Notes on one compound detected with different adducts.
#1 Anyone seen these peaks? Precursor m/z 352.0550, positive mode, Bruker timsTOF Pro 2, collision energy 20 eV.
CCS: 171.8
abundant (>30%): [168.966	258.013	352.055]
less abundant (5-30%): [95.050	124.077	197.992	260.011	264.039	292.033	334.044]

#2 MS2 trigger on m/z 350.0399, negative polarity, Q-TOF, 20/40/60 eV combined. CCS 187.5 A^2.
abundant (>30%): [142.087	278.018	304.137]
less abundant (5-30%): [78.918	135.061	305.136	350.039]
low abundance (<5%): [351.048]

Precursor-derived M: 351.0477 from 352.0550 as [M+H]+; 351.0472 from 350.0399 as [M-H]-.
FORMULA	C16H18BrNO3
FRAGMENTS	from the [M+H]+ precursor, 334.044 C16H17BrNO2+; 258.013 C10H13BrNO2+; 197.992 C8H9BrN+; 168.966 C7H6Br+; 95.050 C6H7O+
SMILES	C(=O)(O)CCN(Cc1cccc(Br)c1)C(=O)C1CC12CC2
